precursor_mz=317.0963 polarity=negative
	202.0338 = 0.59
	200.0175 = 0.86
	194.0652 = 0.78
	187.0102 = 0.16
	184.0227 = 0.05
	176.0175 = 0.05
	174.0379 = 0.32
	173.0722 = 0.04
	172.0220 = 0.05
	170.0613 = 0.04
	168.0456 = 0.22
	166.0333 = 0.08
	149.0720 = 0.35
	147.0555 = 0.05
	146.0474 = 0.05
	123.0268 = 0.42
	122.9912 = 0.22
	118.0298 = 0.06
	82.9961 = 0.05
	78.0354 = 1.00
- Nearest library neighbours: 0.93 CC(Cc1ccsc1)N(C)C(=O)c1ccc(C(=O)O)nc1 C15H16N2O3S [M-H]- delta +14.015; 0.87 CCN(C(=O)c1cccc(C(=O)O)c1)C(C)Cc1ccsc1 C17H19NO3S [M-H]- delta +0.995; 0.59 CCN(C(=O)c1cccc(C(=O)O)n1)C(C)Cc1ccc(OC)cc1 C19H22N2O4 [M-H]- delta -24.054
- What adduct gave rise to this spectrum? [M-H]-
- Molecular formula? C16H18N2O3S
- For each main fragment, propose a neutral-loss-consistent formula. 194.0652 C10H12NOS-; 123.0268 C7H7S-; 78.0354 C5H4N-
- Any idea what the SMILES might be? O=C(c1cncc(C(=O)O)c1)N(CC)C(C)Cc1ccsc1
- Instrument: Bruker timsTOF Pro 2
- Collision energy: 40 eV
- Collision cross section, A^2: 176.8
